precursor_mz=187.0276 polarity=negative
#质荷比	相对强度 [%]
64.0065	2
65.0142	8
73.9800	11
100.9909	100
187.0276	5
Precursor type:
[M-H]-
What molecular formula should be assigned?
C7H9ClN2O2
Which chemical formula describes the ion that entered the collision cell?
C7H8ClN2O2-
Top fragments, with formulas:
100.9909 C3H2ClN2-, 65.0142 C3HN2-
Groups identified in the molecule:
carboxylic acid, pyrazole, aryl chloride
Suggested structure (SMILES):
CC(Cn1cc(Cl)cn1)C(=O)O
MS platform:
Orbitrap ID-X, MSn scans merged into one pseudo-MS2
Which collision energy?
NCE 15/20/40/60 merged
